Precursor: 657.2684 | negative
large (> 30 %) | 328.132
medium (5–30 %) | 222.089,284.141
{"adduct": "[2M-H]-", "neutral_mass": "329.1376", "formula": "C17H19N3O4", "fragments": "328.132 C17H18N3O4-; 284.141 C16H18N3O2-; 222.089 C10H12N3O3-", "groups": "carboxylic acid, amide, methoxy, benzene ring, pyrrolidine, pyrazole", "smiles": "COc1ccc(Cn2cc(C(=O)N3CCC(C(=O)O)C3)cn2)cc1", "instrument": "Bruker timsTOF Pro 2", "collision_energy": "40 eV", "ccs": "234.5"}
